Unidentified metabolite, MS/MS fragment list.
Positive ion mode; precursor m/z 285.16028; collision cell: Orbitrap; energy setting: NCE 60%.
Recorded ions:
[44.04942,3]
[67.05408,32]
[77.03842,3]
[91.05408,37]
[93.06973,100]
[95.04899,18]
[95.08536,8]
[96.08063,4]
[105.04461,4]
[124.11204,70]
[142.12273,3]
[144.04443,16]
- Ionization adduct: [M+H]+
- Major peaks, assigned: 124.11204 C8H14N+; 93.06973 C7H9+; 91.05408 C7H7+
- Which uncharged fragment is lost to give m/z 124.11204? C9H7NO2
- Molecular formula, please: C17H20N2O2
- Contained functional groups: ester, tertiary amine, benzene ring, indole, piperidine, pyrrolidine
- Structure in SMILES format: CN1C2CCC1CC(OC(=O)c1c[nH]c3ccccc13)C2
- Compound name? tropisetron
